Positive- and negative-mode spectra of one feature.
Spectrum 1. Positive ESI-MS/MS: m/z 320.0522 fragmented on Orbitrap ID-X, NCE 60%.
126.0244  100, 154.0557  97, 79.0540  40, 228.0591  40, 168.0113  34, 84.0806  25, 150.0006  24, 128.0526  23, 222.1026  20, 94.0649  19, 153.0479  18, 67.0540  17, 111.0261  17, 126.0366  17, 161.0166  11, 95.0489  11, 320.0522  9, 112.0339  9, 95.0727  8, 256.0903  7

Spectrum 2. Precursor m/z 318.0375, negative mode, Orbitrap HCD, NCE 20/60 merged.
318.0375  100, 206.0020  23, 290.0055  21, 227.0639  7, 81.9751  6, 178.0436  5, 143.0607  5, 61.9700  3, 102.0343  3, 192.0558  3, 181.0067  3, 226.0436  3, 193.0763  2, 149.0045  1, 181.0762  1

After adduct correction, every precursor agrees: 319.0449 from 320.0522 as [M+H]+, 319.0448 from 318.0375 as [M-H]-.
- What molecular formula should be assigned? C14H13N3O2S2
- Exercise: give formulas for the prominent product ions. from the [M+H]+ precursor, 228.0591 C12H10N3S+; 168.0113 C7H6NO2S+; 154.0557 C7H10N2S+; 126.0244 C5H6N2S+; 79.0540 C6H7+
- Enter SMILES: O=S1(=O)N=C(Nc2nc3c(s2)CCCC3)c2ccccc21
